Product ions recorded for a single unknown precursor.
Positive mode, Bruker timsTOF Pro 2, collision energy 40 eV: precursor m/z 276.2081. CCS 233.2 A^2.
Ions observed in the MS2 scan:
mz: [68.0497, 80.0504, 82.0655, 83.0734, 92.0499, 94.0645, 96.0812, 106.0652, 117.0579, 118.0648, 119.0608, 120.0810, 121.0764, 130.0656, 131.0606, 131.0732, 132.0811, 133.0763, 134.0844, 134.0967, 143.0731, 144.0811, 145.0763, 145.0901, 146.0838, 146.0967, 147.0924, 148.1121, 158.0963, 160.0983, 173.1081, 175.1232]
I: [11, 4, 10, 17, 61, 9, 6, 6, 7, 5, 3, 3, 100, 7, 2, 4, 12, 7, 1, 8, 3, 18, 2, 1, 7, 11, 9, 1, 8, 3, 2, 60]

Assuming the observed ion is [M+H]+, M is 276.2081 - 1.0073 = 275.2008 Da.
Of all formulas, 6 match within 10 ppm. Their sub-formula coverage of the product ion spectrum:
C13H26FN3O2 -0.3 ppm, 12%
C14H30NO2P -2.2 ppm, 11%
C16H25N3O +3.9 ppm, 94%
C13H29N3OS -8.4 ppm, 11%
C9H22FN9 +9.5 ppm, 40%
Preferred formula C16H25N3O -- +3.9 ppm, RDBE 6, strongest fragment support.
Can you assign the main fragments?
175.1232 C11H15N2+, loss of C5H11NO
144.0811 C10H10N+, loss of C6H16N2O
121.0764 C7H9N2+, loss of C9H17NO
92.0499 C6H6N+, loss of C10H20N2O
83.0734 C5H9N+, loss of C11H17N2O
Compound: c1ccc(CN2CCC(NCC3CCCO3)CC2)nc1; Formula: C16H25N3O
